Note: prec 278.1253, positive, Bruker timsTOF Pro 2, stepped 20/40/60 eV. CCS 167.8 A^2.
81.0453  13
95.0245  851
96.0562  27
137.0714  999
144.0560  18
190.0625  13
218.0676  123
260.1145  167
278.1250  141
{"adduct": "[M+H]+", "neutral_mass": "277.1175", "formula": "C12H15N5O3", "fragments": "260.1145 C12H14N5O2+; 218.0676 C9H8N5O2+; 137.0714 C7H9N2O+; 95.0245 C4H3N2O+", "neutral_losses": "H2O (water) to 260.1145", "rdbe": "8", "name": "2-{3-[1-(propan-2-yl)-1H-pyrazole-3-amido]-1H-pyrazol-1-yl}acetic acid", "smiles": "CC(C)n1ccc(C(=O)Nc2ccn(CC(=O)O)n2)n1"}
